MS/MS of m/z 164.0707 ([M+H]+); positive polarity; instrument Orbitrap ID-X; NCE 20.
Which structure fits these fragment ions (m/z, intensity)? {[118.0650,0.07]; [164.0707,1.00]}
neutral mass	163.0633
precursor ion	C9H10NO2+
fragments	118.0650 C8H8N+
neutral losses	CH2O2 (formic acid (or H2O + CO)) to 118.0650
formula	C9H9NO2
rdbe	6
groups	carboxylic acid; pyridine
smiles	O=C(O)C1Cc2cccnc2C1
